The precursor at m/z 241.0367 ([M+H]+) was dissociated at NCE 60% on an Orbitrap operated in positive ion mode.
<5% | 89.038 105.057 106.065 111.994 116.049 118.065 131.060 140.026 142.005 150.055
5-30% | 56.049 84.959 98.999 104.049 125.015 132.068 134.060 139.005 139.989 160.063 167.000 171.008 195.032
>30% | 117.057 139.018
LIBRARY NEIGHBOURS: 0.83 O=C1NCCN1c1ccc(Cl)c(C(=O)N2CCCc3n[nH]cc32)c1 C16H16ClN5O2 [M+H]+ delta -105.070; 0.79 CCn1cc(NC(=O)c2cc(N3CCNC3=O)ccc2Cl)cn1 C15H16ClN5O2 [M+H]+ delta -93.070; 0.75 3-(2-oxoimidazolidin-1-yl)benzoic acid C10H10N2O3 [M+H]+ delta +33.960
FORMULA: C10H9ClN2O3
GROUPS: carboxylic acid; urea; benzene ring; aryl chloride
SMILES: O=C(O)c1cc(N2CCNC2=O)ccc1Cl
